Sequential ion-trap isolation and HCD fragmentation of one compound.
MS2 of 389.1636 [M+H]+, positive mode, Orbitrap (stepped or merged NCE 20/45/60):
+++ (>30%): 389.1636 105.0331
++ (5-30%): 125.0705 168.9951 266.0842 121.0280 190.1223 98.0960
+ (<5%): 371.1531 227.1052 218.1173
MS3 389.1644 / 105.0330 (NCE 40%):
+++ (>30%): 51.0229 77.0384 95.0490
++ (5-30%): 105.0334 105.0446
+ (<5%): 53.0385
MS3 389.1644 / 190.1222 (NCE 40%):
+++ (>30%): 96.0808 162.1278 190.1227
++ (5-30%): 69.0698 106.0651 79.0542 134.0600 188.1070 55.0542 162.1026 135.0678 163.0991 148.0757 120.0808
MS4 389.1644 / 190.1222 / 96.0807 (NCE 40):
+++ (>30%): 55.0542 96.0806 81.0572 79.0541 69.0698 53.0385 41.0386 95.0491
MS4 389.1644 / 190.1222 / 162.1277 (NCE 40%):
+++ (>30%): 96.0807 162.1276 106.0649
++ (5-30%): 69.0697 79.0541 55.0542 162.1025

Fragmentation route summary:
C19H25N4O3S+, minus C12H20N4O2S gives C7H5O+
- Chemical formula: C19H24N4O3S
- What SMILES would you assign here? Cc1cc(C)nc(NC(=O)c2cccc(S(=O)(=O)N3CCCCCC3)c2)n1
- Title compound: 3-(azepan-1-ylsulfonyl)-N-(4,6-dimethylpyrimidin-2-yl)benzamide
